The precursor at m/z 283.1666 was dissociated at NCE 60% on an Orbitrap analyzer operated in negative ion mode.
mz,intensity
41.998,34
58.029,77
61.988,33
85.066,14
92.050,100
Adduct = [M-H]-
Candidate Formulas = C14H24N2O4 (+0.9 ppm), C12H26F2N2OS (+1.7 ppm), C8H25N6O3P (+4.6 ppm); 7 CHNOPSFCl formulas within 5 ppm
Formula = C14H24N2O4
Fragments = 92.050 C6H6N-, 85.066 C5H9O-, 58.029 C2H4NO-, 41.998 CNO-
Class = Carboxylic acids and derivatives / Amino acids, peptides, and analogues
Name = Oseltamivir acid
Smiles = CCC(CC)OC1C=C(C(=O)O)CC(N)C1NC(C)=O
